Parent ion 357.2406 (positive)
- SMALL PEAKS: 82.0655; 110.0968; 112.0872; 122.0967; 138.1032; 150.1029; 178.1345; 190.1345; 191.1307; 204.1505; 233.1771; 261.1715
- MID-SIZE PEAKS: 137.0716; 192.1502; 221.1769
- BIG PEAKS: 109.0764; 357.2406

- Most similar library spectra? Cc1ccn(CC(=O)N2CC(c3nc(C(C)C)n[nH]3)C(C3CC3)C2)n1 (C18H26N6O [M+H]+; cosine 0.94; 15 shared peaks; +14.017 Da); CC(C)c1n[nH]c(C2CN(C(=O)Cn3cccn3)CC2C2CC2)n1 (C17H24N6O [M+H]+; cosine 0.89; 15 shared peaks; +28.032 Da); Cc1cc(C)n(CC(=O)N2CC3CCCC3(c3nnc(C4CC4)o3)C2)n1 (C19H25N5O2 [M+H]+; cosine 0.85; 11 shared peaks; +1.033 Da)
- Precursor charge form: [M+H]+
- Formula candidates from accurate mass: C16H29FN6O2 (-0.8 ppm), C19H28N6O (+2.4 ppm), C21H34F2S (-4.5 ppm), C20H33FO4 (-8.3 ppm); 26 CHNOPSFCl formulas within 10 ppm
- Chemical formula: C19H28N6O
- Give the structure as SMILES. Cc1cc(C)n(CC(=O)N2CC(c3nc(C(C)C)n[nH]3)C(C3CC3)C2)n1
- Instrument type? Bruker timsTOF Pro 2
- Collision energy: 20/40/60 eV combined
- CCS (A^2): 193.6
